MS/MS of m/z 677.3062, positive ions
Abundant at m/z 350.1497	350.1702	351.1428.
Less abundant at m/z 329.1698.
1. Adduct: [2M+Na]+
2. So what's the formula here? C18H21N3O3
3. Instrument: Bruker timsTOF Pro 2
4. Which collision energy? 20 eV
5. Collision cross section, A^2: 247.2
